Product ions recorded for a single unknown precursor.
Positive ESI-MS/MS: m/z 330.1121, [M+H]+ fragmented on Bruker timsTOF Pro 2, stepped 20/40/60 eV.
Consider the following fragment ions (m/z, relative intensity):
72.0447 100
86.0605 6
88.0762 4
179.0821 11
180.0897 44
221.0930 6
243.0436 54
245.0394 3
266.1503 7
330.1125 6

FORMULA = C13H19N3O5S
SMILES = CN(C)C(=O)Oc1cccc(NS(=O)(=O)N2CCOCC2)c1
NAME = 3-[(morpholine-4-sulfonyl)amino]phenyl N,N-dimethylcarbamate
